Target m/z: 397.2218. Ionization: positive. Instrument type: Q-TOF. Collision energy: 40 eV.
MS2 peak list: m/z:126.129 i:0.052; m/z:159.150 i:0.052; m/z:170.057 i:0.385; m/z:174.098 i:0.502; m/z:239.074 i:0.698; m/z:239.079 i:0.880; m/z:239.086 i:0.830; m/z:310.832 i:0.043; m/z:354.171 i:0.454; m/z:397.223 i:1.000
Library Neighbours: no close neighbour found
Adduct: [M+Na]+
Formula: C20H30N4O3
Fragments: 239.079 C12H12N2NaO2+; 159.150 C8H19N2O+; 126.129 C8H16N+
Groups: lactam; alcohol; tertiary amine; urea; benzene ring; piperazine
Smiles: CC1(C)CN(C(=O)NCCN2CCc3ccccc3C2=O)CCN1CCO
